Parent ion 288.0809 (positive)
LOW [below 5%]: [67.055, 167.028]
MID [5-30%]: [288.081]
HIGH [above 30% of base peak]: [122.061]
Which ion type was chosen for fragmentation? [M+H]+
Exact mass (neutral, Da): 287.0728
Anyone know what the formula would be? C14H13N3O2S
Rings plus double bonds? 10
Detected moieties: thiophene; pyrimidine
Predicted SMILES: Cc1csc2c(=O)n(Cc3ncc(C4CC4)o3)cnc12
Which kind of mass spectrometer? Bruker timsTOF Pro 2
Energy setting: 20 eV
CCS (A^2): 167.3
